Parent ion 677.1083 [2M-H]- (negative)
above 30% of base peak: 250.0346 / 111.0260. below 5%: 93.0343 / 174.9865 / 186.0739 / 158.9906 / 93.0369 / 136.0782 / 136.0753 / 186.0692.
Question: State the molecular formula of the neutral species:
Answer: C15H14FNO5S
Question: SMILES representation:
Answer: O=C(O)c1cc(F)cc(S(=O)(=O)N(CCO)c2ccccc2)c1
Question: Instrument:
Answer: Bruker timsTOF Pro 2
Question: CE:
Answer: 60 eV
Question: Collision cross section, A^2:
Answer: 239.4
